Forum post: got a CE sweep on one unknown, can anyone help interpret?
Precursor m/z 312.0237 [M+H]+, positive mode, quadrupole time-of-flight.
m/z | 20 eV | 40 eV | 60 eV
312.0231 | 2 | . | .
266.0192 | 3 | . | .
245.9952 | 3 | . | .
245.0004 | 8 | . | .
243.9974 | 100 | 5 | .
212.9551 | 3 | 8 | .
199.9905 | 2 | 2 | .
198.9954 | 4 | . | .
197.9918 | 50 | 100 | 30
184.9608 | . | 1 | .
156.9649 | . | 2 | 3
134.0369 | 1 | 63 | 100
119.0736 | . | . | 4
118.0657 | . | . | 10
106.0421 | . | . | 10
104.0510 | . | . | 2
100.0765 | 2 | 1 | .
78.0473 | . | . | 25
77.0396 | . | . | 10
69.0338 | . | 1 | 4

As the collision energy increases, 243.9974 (C9H11BrNO2+) gives way to 134.0369 (C8H6O2+) as the dominant ion.
Formula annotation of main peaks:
243.9974 C9H11BrNO2+; 197.9918 C8H9BrN+; 134.0369 C8H6O2+; 78.0473 C6H6+; 77.0396 C6H5+
What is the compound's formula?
C13H14BrNO3
Assigned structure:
CN(C(=O)C1CC1)C(C(=O)O)c1cccc(Br)c1
